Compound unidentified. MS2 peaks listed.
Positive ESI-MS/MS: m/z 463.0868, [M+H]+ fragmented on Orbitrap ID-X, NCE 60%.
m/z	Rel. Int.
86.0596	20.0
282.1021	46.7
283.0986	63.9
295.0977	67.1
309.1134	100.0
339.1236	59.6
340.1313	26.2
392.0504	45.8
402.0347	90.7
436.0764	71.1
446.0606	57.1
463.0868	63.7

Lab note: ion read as [M+H]+, so M = 463.0868 - 1.0073 = 462.0795 Da.
Elemental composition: C22H19BrN6O, -1.8 ppm, RDBE 16.
Major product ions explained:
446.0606 C22H17BrN5O+, loss of ammonia (H3N)
402.0347 C20H13BrN5+, loss of C2H7NO
392.0504 C19H15BrN5+, loss of C3H5NO
283.0986 C18H11N4+, loss of C4H9BrN2O
86.0596 C4H8NO+, loss of C18H12BrN5
Explained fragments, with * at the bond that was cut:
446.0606 *c1ncnc2nc(-c3ccc(N4CCOCC4)nc3)cc(-c3cccc(Br)c3)c12
86.0596 *N1CCOCC1
Likely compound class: Organoheterocyclic compounds > Pyridines and derivatives > Bipyridines and oligopyridines
Identified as Nc1ncnc2nc(-c3ccc(N4CCOCC4)nc3)cc(-c3cccc(Br)c3)c12 (molecular formula C22H19BrN6O).
